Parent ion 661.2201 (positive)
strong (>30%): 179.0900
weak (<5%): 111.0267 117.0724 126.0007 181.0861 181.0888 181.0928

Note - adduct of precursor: [2M+H]+
So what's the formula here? C14H22N2O3S2
Name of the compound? N-[(5,5-dimethyl-4,5,6,7-tetrahydro-1-benzothiophen-2-yl)methyl]-2-(methylsulfamoyl)acetamide
Any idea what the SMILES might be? CNS(=O)(=O)CC(=O)NCc1cc2c(s1)CCC(C)(C)C2
MS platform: Bruker timsTOF Pro 2
Collision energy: 60 eV
CCS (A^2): 255.3
